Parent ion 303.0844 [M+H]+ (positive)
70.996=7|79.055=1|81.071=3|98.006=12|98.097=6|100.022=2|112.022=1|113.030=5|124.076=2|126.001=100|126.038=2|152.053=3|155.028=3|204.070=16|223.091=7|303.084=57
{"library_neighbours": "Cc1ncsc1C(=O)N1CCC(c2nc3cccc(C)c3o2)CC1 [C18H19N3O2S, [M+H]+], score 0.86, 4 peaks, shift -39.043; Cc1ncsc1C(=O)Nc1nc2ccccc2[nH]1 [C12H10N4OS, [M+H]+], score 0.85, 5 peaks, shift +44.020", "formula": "C12H18N2O3S2", "smiles": "Cc1ncsc1C(=O)N1CCCCC(S(C)(=O)=O)C1", "instrument": "Bruker timsTOF Pro 2", "collision_energy": "20/40/60 eV combined", "ccs": "161.1"}
